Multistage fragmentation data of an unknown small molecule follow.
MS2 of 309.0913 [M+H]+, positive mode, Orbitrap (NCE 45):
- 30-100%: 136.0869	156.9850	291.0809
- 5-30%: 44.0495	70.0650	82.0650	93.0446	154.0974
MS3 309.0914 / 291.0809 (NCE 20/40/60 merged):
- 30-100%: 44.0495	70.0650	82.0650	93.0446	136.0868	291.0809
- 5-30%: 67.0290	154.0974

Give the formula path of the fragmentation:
C14H15ClFN4O+, minus H2O gives C14H13ClFN4+
1. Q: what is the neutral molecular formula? C14H14ClFN4O
2. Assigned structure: CN(C)c1ccnc(CNC(=O)c2c(F)cccc2Cl)n1
